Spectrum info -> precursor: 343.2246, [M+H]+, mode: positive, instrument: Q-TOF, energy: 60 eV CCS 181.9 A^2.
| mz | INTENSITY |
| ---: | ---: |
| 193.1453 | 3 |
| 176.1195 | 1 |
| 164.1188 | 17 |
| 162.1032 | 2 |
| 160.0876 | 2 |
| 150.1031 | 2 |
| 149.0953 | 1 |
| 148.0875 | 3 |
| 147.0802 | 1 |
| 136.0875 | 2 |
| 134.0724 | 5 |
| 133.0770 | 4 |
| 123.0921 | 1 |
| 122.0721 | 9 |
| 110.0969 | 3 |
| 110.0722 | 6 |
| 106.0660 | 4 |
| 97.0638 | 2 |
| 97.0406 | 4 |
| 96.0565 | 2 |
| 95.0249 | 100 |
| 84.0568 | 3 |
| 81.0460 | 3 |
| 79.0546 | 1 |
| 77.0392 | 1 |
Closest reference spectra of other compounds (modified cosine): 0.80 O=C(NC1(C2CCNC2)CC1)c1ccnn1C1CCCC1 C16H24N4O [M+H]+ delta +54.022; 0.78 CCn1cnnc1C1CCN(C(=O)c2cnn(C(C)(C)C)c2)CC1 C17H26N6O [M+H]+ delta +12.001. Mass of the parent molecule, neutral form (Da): 342.2168. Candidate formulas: C18H26N6O (+1.5 ppm), C22H30O3 (-6.3 ppm), C14H32ClFN4O2 (-7.2 ppm); 27 CHNOPSFCl formulas within 10 ppm. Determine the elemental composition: C18H26N6O. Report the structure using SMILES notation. c1(C(=O)N2CC(c3nc(C)n[nH]3)C(C3CC3)C2)ccnn1CC(C)C.
